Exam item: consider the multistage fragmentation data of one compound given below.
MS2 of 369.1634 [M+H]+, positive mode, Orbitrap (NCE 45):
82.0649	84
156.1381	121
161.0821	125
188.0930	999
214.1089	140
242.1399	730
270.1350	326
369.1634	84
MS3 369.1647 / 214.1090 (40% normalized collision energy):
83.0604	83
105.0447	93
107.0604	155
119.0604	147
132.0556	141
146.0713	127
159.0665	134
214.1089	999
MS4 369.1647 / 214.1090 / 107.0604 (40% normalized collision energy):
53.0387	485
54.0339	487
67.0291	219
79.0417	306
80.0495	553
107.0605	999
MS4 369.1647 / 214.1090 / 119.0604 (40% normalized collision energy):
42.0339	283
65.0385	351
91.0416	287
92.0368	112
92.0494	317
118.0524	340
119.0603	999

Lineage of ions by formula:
C16H20F3N6O+, minus C5H8F3NO gives C11H12N5+, minus C5H5N3 gives C6H7N2+
C16H20F3N6O+, minus C5H8F3NO gives C11H12N5+, minus C4H5N3 gives C7H7N2+
Which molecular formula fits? C16H19F3N6O
Output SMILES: Cn1nccc1-c1ccc(N2CCC(C(=O)NCC(F)(F)F)CC2)nn1
